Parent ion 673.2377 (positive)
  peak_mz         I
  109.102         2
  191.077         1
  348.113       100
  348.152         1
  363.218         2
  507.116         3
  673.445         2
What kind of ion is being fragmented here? [2M+Na]+
Give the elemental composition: C15H17F2N3O3
Anyone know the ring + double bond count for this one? 8
Tentative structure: CN1CCC(NC(=O)CCNC(=O)c2ccc(F)cc2F)C1=O
MS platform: Bruker timsTOF Pro 2
Which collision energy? stepped 20/40/60 eV
CCS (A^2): 256.7
